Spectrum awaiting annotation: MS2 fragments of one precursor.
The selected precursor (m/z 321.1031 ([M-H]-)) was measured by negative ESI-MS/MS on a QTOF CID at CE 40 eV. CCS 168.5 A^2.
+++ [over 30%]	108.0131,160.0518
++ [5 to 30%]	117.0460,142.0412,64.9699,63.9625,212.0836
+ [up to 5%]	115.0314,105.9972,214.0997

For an [M-H]- ion, the uncharged species has mass 321.1031 + 1.0073 = 322.1104 Da.
Candidates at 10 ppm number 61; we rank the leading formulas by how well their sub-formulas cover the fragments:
C14H18N4O3S +1.3 ppm, 100%
C12H23N2O4PS -3.8 ppm, 100%
C13H23ClN2O3S -4.4 ppm, 89%
C16H19ClF4 -2.4 ppm, 88%
Result: C14H18N4O3S (+1.3 ppm, RDBE 8). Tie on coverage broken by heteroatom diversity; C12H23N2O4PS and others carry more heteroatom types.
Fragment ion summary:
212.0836 C12H10N3O-, loss of C2H7NO2S
160.0518 C8H6N3O-, loss of C6H11NO2S
142.0412 C8H4N3-, loss of C6H13NO3S
117.0460 C7H5N2-, loss of C7H12N2O3S
108.0131 C2H6NO2S-, loss of C12H11N3O
64.9699 HO2S-, loss of C14H16N4O
63.9625 O2S-, loss of C14H17N4O
Bond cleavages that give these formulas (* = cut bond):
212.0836 *C1CCN(C(=O)c2cccc3cn[nH]c23)C1
160.0518 *N(*)C(=O)c1cccc2cn[nH]c12
117.0460 *c1cccc2cn[nH]c12
108.0131 *S(=O)(=O)NCC
So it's CCNS(=O)(=O)C1CCN(C(=O)c2cccc3cn[nH]c23)C1, which fits C14H18N4O3S.
